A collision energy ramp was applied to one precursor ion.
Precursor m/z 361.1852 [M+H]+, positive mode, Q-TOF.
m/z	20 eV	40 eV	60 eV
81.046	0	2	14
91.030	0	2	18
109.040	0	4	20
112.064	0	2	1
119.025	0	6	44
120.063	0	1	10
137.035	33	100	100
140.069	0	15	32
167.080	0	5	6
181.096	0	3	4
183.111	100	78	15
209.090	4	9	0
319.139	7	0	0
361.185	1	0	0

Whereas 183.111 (C7H14F3N2+) is the most intense fragment under gentle conditions, 137.035 (C6H5N2O2+) prevails under harsh ones.
FRAGMENTS	183.111 C7H14F3N2+, 140.069 C5H9F3N+, 137.035 C6H5N2O2+, 120.063 C5H8F2N+, 109.040 C5H5N2O+
FORMULA	C16H23F3N4O2
SMILES	CC(C)Oc1ncccc1NC(=O)N1CCN(C(C)C(F)(F)F)CC1
